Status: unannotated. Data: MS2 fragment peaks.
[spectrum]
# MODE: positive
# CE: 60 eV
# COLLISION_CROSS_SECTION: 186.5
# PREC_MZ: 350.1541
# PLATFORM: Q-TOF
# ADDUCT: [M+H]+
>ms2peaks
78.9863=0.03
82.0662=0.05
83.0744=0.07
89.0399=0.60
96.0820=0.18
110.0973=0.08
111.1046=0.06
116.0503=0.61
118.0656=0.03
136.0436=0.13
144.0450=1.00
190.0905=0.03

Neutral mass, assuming [M+H]+: 350.1541 - 1.0073 = 349.1468 Da.
Considering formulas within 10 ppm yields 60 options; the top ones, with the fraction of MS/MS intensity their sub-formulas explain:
C17H21ClFN5 -0.4 ppm, 99%
C17H23N3O3S +2.3 ppm, 100%
C18H16FN7 +4.9 ppm, 99%
Note: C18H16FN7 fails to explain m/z 78.9863, but C17H23N3O3S accounts for it as CH3O2S+.
The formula C17H23N3O3S best accounts for the observed fragments, at +2.3 ppm and RDBE 8.
Proposed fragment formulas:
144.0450 C9H6NO+, loss of C8H18N2O2S
136.0436 C4H10NO2S+, loss of C13H14N2O
116.0503 C8H6N+, loss of C9H18N2O3S
111.1046 C7H13N+, loss of C10H11N2O3S
110.0973 C7H12N+, loss of C10H12N2O3S
96.0820 C6H10N+, loss of C11H14N2O3S
83.0744 C5H9N+, loss of C12H15N2O3S
It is N-[1-(2-methanesulfonylethyl)piperidin-4-yl]-1H-indole-2-carboxamide, C17H23N3O3S; SMILES string CS(=O)(=O)CCN1CCC(NC(=O)c2cc3ccccc3[nH]2)CC1.
